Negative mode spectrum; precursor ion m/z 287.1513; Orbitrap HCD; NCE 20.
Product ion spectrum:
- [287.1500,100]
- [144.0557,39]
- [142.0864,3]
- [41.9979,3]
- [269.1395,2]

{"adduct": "[M-H]-", "candidate_formulas": "C15H20N4O2 (-0.2 ppm), C7H22ClFN8O (-1.2 ppm), C12H24ClF3N2 (+2.0 ppm), C10H23F3N4S (-3.4 ppm); 10 CHNOPSFCl formulas within 5 ppm", "formula": "C15H20N4O2", "precursor_ion": "C15H19N4O2-", "smiles": "CCC(C)C(CO)NC(=O)c1cc(-c2ccccn2)n[nH]1"}
